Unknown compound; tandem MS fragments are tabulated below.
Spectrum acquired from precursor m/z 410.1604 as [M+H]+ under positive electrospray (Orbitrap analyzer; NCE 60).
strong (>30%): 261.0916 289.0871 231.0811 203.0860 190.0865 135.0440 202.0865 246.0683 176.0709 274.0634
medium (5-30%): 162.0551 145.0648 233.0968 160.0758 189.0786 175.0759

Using [M+H]+, the arithmetic 410.1604 - 1.0073 gives 409.1531 Da for M.
Exam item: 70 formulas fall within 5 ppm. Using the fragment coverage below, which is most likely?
C16H23N7O4S -0.2 ppm, 91%
C23H23NO6 +1.4 ppm, 100%
C24H19N5O2 -1.8 ppm, 85%
C13H21F2N7O6 +2.4 ppm, 87%
Most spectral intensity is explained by C23H23NO6; it sits at +1.4 ppm with RDBE 13.
Main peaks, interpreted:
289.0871 C19H13O3+, loss of C4H11NO3
261.0916 C18H13O2+, loss of C5H11NO4
202.0865 C12H12NO2+, loss of C11H12O4
190.0865 C11H12NO2+, loss of C12H12O4
135.0440 C8H7O2+, loss of C15H17NO4; methylenedioxybenzyl or methoxybenzoyl
Bond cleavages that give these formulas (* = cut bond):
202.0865 *C1N(C)Cc2c(ccc3c2OCO3)C1(*)C
The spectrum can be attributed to Acetylcorynoline, C23H23NO6, CC(=O)OC1Cc2cc3c(cc2C2N(C)Cc4c(ccc5c4OCO5)C12C)OCO3.
Based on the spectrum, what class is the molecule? Benzophenanthridine alkaloids / Hexahydrobenzophenanthridine alkaloids
